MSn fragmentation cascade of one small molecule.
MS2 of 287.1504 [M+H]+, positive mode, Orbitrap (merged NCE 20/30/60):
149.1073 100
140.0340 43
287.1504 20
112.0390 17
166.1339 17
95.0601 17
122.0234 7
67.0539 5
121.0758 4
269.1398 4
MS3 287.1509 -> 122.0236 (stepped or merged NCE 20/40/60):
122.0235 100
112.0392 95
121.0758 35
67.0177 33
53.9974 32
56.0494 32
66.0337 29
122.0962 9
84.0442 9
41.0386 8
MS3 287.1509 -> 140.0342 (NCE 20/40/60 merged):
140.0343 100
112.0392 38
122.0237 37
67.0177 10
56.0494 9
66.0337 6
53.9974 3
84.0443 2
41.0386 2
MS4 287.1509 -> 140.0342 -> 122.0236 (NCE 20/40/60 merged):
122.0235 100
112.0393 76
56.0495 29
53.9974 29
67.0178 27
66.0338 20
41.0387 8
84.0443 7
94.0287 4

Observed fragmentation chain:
C15H19N4O2+ -(C9H15N3)-> C6H4NO2+
1. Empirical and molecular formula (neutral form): C15H18N4O2
2. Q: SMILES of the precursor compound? Cn1nccc1C1CCCCN1C(=O)c1ccc[nH]c1=O
